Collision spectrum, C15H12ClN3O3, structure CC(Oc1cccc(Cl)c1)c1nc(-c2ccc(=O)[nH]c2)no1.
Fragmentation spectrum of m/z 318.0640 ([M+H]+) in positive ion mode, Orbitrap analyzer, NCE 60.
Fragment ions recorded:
>30%: 121.0395,190.0611 [C9H8N3O2+]
5-30%: 191.0688 [C9H9N3O2+]
<5%: 84.0806,137.0343
